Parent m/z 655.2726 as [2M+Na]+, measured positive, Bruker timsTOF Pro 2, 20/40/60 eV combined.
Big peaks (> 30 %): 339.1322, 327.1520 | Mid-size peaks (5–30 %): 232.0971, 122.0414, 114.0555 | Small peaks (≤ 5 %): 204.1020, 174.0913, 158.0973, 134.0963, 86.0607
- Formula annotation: C17H20N2O4
- Annotated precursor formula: C34H40N4NaO8+
- For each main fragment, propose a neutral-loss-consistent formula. 339.1322 C17H20N2NaO4+; 232.0971 C13H14NO3+; 114.0555 C5H8NO2+
- Structure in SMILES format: CCc1ccc2occ(C(=O)N3CCOC(C)C3C(N)=O)c2c1
